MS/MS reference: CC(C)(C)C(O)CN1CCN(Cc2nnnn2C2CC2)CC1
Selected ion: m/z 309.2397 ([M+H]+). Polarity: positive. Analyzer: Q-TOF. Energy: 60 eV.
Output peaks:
high [over 30%]: 98.0850. mid [5 to 30%]: 83.0622 86.0613 97.0772 100.0768 111.0926 124.1003 143.1189.
Ion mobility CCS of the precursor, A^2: 177.0
